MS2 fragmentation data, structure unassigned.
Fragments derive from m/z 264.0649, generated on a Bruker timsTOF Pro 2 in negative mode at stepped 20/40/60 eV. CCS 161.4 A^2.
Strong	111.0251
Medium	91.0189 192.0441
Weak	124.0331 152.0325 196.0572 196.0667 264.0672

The [M-H]- assignment implies a neutral mass of 264.0649 + 1.0073 = 265.0722 Da.
Elemental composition C11H11F4NO2 (-1.6 ppm, RDBE 5), picked from 28 formulas within 10 ppm.
Taking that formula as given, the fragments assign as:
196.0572 C10H8F2NO-, loss of CH2F2O
111.0251 C6H4FO-, loss of C5H6F3NO
91.0189 C6H3O-, loss of C5H7F4NO
Pretty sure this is CC(Oc1ccc(F)cc1)C(=O)NCC(F)(F)F - formula checks out as C11H11F4NO2.
Stereochemistry: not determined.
